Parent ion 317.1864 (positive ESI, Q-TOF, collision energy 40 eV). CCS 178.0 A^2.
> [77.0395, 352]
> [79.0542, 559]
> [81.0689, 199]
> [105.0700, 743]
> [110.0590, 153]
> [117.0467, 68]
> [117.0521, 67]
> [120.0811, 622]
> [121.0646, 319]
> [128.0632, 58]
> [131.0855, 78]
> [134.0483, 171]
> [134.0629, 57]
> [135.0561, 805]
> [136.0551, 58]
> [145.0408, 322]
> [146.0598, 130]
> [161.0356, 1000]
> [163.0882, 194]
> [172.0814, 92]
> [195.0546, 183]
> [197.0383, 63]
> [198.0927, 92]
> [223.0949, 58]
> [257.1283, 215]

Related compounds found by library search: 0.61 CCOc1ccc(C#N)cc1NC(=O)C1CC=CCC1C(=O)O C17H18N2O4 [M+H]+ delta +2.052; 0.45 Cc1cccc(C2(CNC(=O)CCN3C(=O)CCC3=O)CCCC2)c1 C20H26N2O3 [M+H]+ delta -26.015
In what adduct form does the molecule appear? [M+H]+
Deduce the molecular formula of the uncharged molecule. C18H24N2O3
What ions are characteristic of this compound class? 77.0395 = phenyl
Candidate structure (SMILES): Cc1noc(C)c1CC(=O)NCc1cccc(COC(C)C)c1
